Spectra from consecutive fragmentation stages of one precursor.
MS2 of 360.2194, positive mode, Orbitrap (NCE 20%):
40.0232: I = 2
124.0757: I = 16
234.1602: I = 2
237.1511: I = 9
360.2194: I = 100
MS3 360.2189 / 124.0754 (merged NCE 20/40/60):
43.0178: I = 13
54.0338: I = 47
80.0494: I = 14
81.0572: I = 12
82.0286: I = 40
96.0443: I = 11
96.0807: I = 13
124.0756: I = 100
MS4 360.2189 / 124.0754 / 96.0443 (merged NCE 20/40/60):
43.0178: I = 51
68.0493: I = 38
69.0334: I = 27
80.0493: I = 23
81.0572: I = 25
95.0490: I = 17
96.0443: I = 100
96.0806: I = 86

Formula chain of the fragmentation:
C19H27FN5O+, minus C12H17FN4 gives C7H10NO+, minus C2H4 gives C5H6NO+
- How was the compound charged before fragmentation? [M+H]+
- Elemental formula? C19H26FN5O
- Structure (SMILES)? CCc1ncnc(N2CC3CN(Cc4ncoc4C(C)C)CC3C2)c1F
